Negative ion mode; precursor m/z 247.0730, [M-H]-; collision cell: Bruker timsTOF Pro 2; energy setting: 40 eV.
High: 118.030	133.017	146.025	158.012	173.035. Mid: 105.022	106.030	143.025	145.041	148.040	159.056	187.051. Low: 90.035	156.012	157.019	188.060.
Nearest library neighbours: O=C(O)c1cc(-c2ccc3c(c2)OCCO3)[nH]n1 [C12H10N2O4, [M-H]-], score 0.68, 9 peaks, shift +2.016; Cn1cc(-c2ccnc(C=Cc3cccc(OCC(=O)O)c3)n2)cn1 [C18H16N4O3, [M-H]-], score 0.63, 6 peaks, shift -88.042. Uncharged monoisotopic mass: 248.0797. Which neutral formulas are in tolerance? C7H15F3N2O2S (-1.4 ppm), C12H12N2O4 (+2.3 ppm), C9H13FN2O5 (-2.3 ppm), C6H14F2N2O6 (-6.9 ppm), C12H15ClF2O (+9.4 ppm); 19 CHNOPSFCl formulas within 10 ppm. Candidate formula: C12H12N2O4. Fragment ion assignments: 187.051 C10H7N2O2-, 173.035 C9H5N2O2-, 159.056 C9H7N2O-. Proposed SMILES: COc1ccc(-c2cc(C(=O)O)[nH]n2)cc1OC. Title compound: 3-(3,4-dimethoxyphenyl)-1H-pyrazole-5-carboxylic acid.
